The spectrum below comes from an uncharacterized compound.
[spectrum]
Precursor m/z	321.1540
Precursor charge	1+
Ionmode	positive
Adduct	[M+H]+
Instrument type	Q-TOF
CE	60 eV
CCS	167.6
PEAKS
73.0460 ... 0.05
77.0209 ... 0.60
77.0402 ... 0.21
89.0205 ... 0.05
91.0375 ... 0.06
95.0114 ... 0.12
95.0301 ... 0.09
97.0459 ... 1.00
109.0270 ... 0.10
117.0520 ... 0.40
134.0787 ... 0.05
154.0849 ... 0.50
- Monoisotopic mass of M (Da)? 320.1460
- Calculated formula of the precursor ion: C13H20F3N4O2+
- Base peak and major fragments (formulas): 154.0849 C6H11F3N+, 134.0787 C6H10F2N+, 117.0520 C6H7F2+, 109.0270 C4H4F3+, 95.0114 C3H2F3+, 89.0205 C4H3F2+, 77.0209 C3H3F2+, 73.0460 C4H6F+
- Assignment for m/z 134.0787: C6H10F2N+
- How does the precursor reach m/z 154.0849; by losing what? C7H9N3O2
- Which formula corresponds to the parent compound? C13H19F3N4O2
- IHD? 5
- What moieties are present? urea; piperidine; trifluoromethyl
- Proposed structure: C(F)(F)(F)C1CCCN(C(=O)NCCCc2nc(C)no2)C1
